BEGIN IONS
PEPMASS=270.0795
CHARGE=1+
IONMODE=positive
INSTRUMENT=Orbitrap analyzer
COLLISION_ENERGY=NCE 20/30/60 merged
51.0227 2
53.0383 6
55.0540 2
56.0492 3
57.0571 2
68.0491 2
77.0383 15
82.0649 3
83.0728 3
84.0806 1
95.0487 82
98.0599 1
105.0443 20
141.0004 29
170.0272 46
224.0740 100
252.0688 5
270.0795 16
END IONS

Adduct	[M+H]+
Formula	C12H15NO4S
Smiles	O=C(O)C1CCCN(S(=O)(=O)c2ccccc2)C1
Name	1-(phenylsulfonyl)piperidine-3-carboxylic acid
